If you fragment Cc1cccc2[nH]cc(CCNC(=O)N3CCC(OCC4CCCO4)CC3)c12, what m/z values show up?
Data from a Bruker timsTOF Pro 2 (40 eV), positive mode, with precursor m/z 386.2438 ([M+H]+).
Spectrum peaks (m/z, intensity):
m/z       RA
-------------------
158.0969  100
84.0810   72
110.0603  28
85.0650   21
201.1027  18
67.0548   10
112.0761  10
146.0969  10
143.0732  7
186.1493  6
128.0710  4
82.0652   3
168.1386  3
173.1072  3
